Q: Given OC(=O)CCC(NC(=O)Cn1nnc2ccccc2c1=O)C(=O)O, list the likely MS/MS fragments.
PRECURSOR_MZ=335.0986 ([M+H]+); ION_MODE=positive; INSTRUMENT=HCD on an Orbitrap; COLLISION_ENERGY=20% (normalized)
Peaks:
+++, above 30% of base peak: 84.044 120.044 121.028 132.044 150.055 170.044 177.065 | ++, 5-30%: 102.055 130.049 149.070 160.039 178.049 215.081 233.092 243.076 261.086
